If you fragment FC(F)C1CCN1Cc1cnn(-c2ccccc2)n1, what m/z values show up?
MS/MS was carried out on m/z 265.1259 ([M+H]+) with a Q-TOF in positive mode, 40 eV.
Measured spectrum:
strong (>30%): 103.0548 158.0715 [C9H8N3+]
medium (5-30%): 77.0391 [C6H5+]
weak (<5%): 102.0469 131.0606
CCS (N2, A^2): 160.8
